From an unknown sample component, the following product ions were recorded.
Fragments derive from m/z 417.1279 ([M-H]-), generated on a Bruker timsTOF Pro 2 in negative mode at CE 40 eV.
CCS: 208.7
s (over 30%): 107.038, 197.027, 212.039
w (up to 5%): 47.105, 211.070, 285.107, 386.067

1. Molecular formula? C21H23FN2O4S
2. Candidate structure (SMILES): O=C(Nc1ccc(F)cc1)C1CCN(S(=O)(=O)c2ccc(OC3CC3)cc2)CC1
